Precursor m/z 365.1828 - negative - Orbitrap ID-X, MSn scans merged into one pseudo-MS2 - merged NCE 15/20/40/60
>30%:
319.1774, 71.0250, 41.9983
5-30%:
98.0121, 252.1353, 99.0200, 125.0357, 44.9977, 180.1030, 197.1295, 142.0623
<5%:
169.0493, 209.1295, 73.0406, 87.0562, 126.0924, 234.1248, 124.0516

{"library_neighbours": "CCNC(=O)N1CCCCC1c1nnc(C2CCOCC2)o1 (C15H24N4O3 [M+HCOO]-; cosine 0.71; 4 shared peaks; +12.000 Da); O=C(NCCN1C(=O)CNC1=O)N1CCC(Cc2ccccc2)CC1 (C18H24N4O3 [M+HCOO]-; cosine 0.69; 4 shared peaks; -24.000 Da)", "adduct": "[M+HCOO]-", "candidate_formulas": "C14H26F2N4S (-0.1 ppm), C16H24N4O3 (-0.8 ppm), C11H25ClN8O (+1.9 ppm), C10H25N8O2P (+2.5 ppm), C16H27ClF2N2 (+4.7 ppm); 11 CHNOPSFCl formulas within 5 ppm", "formula": "C16H24N4O3", "precursor_ion": "C17H25N4O5-", "fragments": "319.1774 C16H23N4O3-; 71.0250 C2H3N2O-; 41.9983 CNO-", "smiles": "CC(NC(=O)C1CCCCC1)C(=O)NCc1nc(C2CC2)no1"}
